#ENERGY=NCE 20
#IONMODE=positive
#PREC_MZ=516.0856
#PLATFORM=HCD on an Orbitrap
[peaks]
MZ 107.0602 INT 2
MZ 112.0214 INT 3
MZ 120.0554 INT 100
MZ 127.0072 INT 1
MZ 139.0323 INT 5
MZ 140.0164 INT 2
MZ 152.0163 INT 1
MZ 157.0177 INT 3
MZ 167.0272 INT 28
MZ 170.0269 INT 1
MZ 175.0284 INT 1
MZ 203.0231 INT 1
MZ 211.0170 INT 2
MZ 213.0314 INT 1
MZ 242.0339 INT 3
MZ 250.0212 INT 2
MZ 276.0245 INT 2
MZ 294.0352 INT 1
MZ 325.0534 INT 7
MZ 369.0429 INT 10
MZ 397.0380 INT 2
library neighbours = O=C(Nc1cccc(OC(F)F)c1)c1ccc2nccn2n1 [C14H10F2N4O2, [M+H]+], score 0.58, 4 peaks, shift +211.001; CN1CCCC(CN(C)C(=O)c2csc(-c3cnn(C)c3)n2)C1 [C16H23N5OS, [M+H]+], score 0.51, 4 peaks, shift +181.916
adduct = [M]+
formula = C19H18N9O5S2+
fragments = 369.0429 C12H13N6O4S2+; 325.0534 C11H13N6O2S2+; 167.0272 C7H7N2OS+; 120.0554 C6H6N3+; 112.0214 C5H6NS+
class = Organoheterocyclic compounds > Lactams > Beta lactams
smiles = CON=C(C(=O)NC1C(=O)N2C(C(=O)O)=C(C[n+]3ccn4ncccc43)CSC12)c1nsc(N)n1
name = Cefozopran
